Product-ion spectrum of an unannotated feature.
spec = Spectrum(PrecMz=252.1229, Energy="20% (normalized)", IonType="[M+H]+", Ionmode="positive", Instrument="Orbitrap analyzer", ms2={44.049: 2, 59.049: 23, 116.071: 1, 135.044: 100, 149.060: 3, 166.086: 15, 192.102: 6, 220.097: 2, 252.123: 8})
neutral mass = 251.1158
precursor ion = C13H18NO4+
fragments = 192.102 C11H14NO2+, 166.086 C9H12NO2+, 135.044 C8H7O2+, 59.049 C3H7O+
formula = C13H17NO4
rdbe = 6
groups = carboxylic acid, amide, methoxy, benzene ring
smiles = COC(C)C(=O)N(C)Cc1ccc(C(=O)O)cc1
